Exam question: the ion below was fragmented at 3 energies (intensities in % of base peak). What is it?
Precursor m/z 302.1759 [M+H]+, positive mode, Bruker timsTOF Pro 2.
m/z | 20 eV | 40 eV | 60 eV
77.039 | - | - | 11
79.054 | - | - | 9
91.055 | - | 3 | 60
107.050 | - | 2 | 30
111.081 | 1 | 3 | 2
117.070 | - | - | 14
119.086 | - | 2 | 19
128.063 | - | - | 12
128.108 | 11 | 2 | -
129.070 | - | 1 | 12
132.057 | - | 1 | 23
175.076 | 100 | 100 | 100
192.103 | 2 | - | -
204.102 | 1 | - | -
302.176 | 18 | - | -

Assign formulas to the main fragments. 175.076 C11H11O2+; 132.057 C9H8O+; 129.070 C10H9+; 128.108 C7H14NO+; 128.063 C10H8+; 119.086 C9H11+; 117.070 C9H9+; 107.050 C7H7O+
Give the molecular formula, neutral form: C18H23NO3
Suggested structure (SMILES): O=C(NC1CC12CCOCC2)c1ccc2c(c1O)CCCC2
